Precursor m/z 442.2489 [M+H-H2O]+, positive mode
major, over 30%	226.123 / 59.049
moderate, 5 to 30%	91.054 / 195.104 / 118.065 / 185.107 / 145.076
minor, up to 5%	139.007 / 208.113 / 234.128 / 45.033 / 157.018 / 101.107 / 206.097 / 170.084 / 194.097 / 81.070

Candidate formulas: C28H33N3O3 (0.0 ppm), C25H37ClF3NO (+1.3 ppm), C23H34ClN7O (+1.9 ppm), C26H38NO4P (-3.6 ppm), C19H40Cl2FN5O2 (-4.6 ppm); 55 CHNOPSFCl formulas within 5 ppm
Molecular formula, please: C28H33N3O3
What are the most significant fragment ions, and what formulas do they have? 226.123 C15H16NO+, 208.113 C15H14N+, 195.104 C14H13N+, 185.107 C12H13N2+, 145.076 C9H9N2+, 118.065 C8H8N+, 91.054 C7H7+, 59.049 C3H7O+
Diagnostic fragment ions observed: 91.054 = benzyl/tropylium
Resolved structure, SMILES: COCc1ccc(-c2ccc(N(CC(N)C(C)OC)C(=O)C3CC3c3ccccn3)cc2)cc1
Instrument: Orbitrap ID-X
Which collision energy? 60% (normalized)
